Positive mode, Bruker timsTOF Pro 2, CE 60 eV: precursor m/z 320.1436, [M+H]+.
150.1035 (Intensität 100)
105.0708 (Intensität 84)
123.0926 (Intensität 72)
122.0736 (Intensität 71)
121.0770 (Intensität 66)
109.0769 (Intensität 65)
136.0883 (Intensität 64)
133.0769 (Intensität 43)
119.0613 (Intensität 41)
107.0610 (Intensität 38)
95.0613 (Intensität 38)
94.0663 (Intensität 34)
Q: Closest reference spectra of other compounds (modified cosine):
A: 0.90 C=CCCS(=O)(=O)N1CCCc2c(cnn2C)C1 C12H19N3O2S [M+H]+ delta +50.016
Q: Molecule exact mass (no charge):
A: 319.1354
Q: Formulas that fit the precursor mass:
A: C16H21N3O2S (+2.7 ppm), C10H24Cl2FN5O (+6.7 ppm), C18H22ClNO2 (+7.6 ppm); 43 CHNOPSFCl formulas within 10 ppm
Q: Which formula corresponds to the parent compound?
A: C16H21N3O2S
Q: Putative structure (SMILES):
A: c12c(cnn1C)CN(S(=O)(=O)Cc1ccc(C)cc1)CCC2
